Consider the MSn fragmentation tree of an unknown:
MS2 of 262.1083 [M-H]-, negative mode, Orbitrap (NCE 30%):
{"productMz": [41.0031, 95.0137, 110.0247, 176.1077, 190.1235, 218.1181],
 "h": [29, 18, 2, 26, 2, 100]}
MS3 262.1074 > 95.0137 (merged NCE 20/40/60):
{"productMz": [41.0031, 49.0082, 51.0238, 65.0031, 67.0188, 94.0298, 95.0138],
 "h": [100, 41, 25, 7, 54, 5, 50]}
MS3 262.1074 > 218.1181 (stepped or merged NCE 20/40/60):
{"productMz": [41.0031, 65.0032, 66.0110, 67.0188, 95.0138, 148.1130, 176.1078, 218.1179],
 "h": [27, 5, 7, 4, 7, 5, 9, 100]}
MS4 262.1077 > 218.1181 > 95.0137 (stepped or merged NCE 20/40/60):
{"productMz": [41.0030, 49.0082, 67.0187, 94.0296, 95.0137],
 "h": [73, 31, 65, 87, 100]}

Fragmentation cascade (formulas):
C14H16NO4- -(C9H13NO2)-> C5H3O2-
C14H16NO4- -(CO2)-> C13H16NO2- -(C8H13N)-> C5H3O2-
Question: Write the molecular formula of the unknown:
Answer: C14H17NO4
Question: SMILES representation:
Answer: C1CCC2CN(C(=O)c3ccc(C(=O)O)o3)CC2C1
